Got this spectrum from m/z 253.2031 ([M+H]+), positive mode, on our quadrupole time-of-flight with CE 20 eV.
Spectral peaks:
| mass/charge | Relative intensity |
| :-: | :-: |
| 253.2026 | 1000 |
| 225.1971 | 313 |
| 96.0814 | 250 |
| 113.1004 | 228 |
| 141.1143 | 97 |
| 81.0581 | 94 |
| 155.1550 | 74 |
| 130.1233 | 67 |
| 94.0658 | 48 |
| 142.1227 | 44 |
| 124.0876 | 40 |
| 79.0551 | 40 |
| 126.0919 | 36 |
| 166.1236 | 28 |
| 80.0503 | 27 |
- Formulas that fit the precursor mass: C10H25FN4O2 (-1.3 ppm), C13H24N4O (+3.2 ppm)
- Suggest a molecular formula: C13H24N4O
- RDB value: 4
- Connectivity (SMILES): CCC(NCc1cn(C(C)C)nn1)C1CCCO1
